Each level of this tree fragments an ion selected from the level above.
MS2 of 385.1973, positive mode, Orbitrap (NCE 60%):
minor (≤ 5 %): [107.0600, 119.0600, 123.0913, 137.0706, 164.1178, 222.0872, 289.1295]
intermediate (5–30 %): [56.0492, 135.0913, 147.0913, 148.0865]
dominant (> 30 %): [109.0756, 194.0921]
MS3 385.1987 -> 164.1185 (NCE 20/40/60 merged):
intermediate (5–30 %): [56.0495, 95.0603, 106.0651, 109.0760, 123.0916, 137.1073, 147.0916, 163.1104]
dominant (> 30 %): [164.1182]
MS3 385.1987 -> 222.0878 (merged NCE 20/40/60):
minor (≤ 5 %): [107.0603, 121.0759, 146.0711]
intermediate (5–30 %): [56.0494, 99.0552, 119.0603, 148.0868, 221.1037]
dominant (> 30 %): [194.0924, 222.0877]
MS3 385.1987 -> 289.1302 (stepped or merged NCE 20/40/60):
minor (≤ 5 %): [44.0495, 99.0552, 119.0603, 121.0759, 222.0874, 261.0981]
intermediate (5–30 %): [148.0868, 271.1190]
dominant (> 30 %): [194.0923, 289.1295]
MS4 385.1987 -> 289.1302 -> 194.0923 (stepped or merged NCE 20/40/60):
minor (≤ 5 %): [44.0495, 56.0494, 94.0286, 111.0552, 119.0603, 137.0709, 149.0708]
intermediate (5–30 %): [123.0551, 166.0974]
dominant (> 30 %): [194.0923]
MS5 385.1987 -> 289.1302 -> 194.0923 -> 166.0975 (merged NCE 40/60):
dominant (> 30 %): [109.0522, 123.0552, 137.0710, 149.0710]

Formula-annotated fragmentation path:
C19H25N6O3+ -(C10H11N3O3)-> C9H14N3+
C19H25N6O3+ -(C5H8N2)-> C14H17N4O3+ -(C5H5NO)-> C9H12N3O2+ -(CO)-> C8H12N3O+
adduct: [M+H]+
formula: C19H24N6O3
smiles: Cc1c(C2OCCC2NC(=O)c2cc(N3CCNC(=O)C3)ccn2)cnn1C
